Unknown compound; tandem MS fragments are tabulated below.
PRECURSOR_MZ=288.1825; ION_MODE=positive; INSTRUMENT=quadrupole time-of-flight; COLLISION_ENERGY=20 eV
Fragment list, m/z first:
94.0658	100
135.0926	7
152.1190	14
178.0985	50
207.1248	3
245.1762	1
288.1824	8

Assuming [M+H]+, subtracting the adduct gives 288.1825 - 1.0073 = 287.1752 Da for the neutral.
A 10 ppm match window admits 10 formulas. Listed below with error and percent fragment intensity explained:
C12H22FN5O2 -1.8 ppm, 69%
C15H21N5O +2.1 ppm, 100%
C13H26N3O2P -3.6 ppm, 69%
C14H26ClN3O -4.2 ppm, 65%
C12H25N5OS -9.6 ppm, 69%
Result: C15H21N5O explains the most MS/MS signal at +2.1 ppm, RDBE 8.
With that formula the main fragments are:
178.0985 C9H12N3O+, loss of C6H10N2
152.1190 C8H14N3+, loss of C7H8N2O
135.0926 C8H11N2+, loss of C7H11N3O
94.0658 C6H8N+, loss of C9H14N4O
The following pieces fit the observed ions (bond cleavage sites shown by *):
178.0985 *C(=O)NCc1cccc(N(C)C)n1
152.1190 *NCc1cccc(N(C)C)n1
135.0926 *Cc1cccc(N(C)C)n1
94.0658 *Cc1ccn(C)c1
All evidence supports C15H21N5O with the connectivity CN(C)c1cccc(CNC(=O)NCc2ccn(C)c2)n1.
